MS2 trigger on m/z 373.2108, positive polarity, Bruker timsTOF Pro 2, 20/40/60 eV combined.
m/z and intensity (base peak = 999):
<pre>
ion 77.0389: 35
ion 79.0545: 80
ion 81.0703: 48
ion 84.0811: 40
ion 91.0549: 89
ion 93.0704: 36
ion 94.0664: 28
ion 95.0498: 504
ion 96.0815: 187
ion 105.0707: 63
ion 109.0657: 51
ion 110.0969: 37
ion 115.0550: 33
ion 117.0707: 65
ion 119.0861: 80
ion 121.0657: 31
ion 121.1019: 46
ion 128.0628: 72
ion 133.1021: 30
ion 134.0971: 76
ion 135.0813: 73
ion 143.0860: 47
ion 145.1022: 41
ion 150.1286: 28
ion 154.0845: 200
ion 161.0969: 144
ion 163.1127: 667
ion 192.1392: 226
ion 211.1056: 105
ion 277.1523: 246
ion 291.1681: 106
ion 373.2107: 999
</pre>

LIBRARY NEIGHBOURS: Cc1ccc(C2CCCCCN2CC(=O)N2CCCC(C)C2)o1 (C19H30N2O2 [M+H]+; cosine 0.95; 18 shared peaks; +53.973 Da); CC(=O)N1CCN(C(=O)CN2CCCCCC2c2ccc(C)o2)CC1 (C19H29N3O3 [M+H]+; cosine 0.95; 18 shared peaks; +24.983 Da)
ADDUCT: [M+H]+
NEUTRAL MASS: 372.2025
CANDIDATE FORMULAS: C20H31F2O2P (+1.5 ppm), C19H27F3N2O2 (+2.8 ppm), C16H28N4O6 (+7.1 ppm); 56 CHNOPSFCl formulas within 10 ppm
FORMULA: C19H27F3N2O2
GROUPS: amide, tertiary amine, piperidine, furan, trifluoromethyl
NAME: 2-[2-(5-methylfuran-2-yl)azepan-1-yl]-1-[3-(trifluoromethyl)piperidin-1-yl]ethan-1-one
SMILES: Cc1ccc(C2CCCCCN2CC(=O)N2CCCC(C(F)(F)F)C2)o1
